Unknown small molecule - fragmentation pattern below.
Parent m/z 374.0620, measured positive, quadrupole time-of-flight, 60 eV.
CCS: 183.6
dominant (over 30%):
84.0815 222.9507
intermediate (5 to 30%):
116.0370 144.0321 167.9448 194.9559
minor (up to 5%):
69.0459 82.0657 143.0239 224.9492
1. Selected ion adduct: [M+H]+
2. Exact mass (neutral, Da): 373.0538
3. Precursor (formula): C16H17BrN5O+
4. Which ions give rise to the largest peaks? 222.9507 C8H4BrN2O+, 194.9559 C7H4BrN2+, 116.0370 C7H4N2+, 84.0815 C5H10N+
5. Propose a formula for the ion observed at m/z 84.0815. C5H10N+
6. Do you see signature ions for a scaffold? 84.0815 = tetrahydropyridinium (piperidine type)
7. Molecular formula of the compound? C16H16BrN5O
8. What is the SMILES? O=C(c1c[nH]c2ncc(Br)cc12)N1CCCC(n2ccnc2)C1
